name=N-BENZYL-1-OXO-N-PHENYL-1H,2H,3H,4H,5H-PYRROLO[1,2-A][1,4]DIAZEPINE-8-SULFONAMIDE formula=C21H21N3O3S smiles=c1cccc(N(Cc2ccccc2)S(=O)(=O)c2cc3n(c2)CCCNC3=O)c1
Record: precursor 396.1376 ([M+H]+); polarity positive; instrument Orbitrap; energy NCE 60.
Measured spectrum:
productMz: [91.054, 182.096, 165.066, 104.049, 150.078, 56.049, 183.104, 106.065, 213.033, 80.049, 65.038]
RelativeIntensity: [100, 10, 10, 7, 7, 4, 4, 4, 3, 2, 2]
assignment: ["C7H7+", "C13H12N+", null, "C7H6N+", "C8H10N2O+", "C3H6N+", null, "C7H8N+", "C8H9N2O3S+", "C5H6N+", null]
